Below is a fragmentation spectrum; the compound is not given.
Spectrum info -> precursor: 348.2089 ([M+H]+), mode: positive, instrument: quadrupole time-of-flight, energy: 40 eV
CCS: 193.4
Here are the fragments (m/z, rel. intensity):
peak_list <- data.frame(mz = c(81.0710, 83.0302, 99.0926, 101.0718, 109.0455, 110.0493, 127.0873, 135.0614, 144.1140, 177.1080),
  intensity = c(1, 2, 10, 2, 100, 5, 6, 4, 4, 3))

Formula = C19H26FN3O2
Smiles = CN1CCN(CC(=O)NC(c2ccc(F)cc2)C2CCCC2)CC1=O
